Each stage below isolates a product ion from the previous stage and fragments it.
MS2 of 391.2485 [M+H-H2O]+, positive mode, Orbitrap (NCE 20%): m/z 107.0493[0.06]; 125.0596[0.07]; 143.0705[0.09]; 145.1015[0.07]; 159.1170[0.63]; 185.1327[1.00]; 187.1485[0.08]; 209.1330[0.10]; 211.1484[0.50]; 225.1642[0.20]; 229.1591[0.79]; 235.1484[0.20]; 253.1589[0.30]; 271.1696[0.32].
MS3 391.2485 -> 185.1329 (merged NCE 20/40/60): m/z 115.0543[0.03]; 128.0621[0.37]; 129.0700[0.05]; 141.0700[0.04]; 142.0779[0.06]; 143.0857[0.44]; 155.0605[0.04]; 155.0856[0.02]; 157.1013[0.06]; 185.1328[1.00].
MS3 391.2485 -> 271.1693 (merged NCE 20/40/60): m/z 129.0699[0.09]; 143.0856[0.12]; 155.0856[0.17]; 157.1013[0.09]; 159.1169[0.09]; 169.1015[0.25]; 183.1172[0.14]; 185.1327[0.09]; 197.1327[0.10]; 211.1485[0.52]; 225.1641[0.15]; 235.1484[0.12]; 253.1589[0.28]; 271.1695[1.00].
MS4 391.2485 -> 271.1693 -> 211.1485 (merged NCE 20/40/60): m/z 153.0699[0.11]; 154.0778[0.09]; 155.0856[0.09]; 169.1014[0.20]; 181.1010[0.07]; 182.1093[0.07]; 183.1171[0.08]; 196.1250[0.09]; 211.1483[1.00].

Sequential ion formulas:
C23H35O5+ -(C9H18O5)-> C14H17+
C23H35O5+ -(C5H12O3)-> C18H23O2+ -(C2H4O2)-> C16H19+
Elemental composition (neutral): C23H36O6
Biosynthetic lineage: Polyketides; Cyclic polyketides; Monacolins and Monacolin derivatives
Molecular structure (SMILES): CCC(C)C(=O)OC1CCC=C2C=CC(C)C(CCC(O)CC(O)CC(=O)O)C21
Compound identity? Mevinic acid
Top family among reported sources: Trichocomaceae
